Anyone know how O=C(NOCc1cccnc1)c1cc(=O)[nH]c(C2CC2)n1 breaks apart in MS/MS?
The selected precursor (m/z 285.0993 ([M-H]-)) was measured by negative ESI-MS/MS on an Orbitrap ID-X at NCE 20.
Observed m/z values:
# abundant (>30%)
193.049 [C8H7N3O3-]
# less abundant (5-30%)
41.998 [CNO-]; 65.998; 176.046 [C8H6N3O2-]; 285.099 [C14H13N4O3-]
# low abundance (<5%)
132.056 [C7H6N3-]; 135.056 [C7H7N2O-]; 178.061 [C8H8N3O2-]
